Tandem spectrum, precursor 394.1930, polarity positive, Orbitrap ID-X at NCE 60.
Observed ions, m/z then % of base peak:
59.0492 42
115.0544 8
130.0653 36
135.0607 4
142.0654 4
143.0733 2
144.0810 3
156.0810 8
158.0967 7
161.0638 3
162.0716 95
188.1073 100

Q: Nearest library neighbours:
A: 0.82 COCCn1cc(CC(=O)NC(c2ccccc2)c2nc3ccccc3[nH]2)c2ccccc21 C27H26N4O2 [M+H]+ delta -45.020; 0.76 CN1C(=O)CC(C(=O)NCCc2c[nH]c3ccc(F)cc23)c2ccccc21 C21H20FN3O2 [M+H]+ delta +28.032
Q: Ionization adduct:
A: [M+H]+
Q: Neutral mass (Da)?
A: 393.1853
Q: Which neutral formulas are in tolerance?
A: C14H27N5O8 (-0.6 ppm), C23H24FN3O2 (+1.2 ppm), C15H25F6N3O2 (+1.6 ppm), C13H30F3N5OS2 (+3.4 ppm); 39 CHNOPSFCl formulas within 5 ppm
Q: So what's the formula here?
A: C23H24FN3O2
Q: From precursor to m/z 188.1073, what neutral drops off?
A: C11H11FN2O
Q: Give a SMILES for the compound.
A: COCCn1cc(CC(=O)NCCc2c[nH]c3ccc(F)cc23)c2ccccc21
Q: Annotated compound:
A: N-[2-(5-fluoro-1H-indol-3-yl)ethyl]-2-[1-(2-methoxyethyl)-1H-indol-3-yl]acetamide
